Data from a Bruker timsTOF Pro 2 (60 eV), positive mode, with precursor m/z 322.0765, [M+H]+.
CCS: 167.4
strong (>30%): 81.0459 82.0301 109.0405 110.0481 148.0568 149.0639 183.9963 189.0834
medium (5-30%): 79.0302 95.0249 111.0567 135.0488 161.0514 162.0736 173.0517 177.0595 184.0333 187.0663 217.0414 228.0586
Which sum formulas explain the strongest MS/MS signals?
184.0333 C9H8ClFN+, 183.9963 C8H4ClFNO+, 162.0736 C10H9FN+, 149.0639 C9H8FN+, 148.0568 C9H7FN+, 135.0488 C8H6FN+
The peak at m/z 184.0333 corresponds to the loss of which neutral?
C6H6N2O2
State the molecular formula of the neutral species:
C15H13ClFN3O2
What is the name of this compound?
8-chloro-7-fluoro-1-(6-methoxypyrazine-2-carbonyl)-1,2,3,4-tetrahydroquinoline
SMILES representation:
COc1cncc(C(=O)N2CCCc3ccc(F)c(Cl)c32)n1
